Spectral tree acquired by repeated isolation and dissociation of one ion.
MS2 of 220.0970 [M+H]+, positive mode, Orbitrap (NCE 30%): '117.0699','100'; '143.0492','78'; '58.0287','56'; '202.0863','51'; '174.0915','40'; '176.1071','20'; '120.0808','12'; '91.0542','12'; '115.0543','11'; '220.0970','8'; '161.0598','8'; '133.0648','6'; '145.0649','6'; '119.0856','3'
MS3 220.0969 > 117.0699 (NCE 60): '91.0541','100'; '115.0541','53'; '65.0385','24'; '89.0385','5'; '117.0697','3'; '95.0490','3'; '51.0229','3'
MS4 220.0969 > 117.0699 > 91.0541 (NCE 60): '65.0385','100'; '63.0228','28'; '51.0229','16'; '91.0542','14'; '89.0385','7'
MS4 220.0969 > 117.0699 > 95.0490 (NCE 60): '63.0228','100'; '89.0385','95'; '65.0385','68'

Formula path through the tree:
C12H14NO3+ -(C3H5NO3)-> C9H9+ -(C2H2)-> C7H7+
Formula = C12H13NO3
Smiles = c1ccccc1C1C(C(=O)O)CC(=O)N1C
